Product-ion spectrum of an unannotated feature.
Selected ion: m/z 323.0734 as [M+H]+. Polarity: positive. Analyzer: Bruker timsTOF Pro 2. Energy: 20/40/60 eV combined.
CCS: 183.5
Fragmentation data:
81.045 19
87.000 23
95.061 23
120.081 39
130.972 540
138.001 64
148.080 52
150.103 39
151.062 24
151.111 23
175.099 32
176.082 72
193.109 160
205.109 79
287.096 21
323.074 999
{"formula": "C14H15ClN4OS", "smiles": "O=C(NCc1ccc(Cl)s1)c1ccc(N2CCCC2)nn1"}
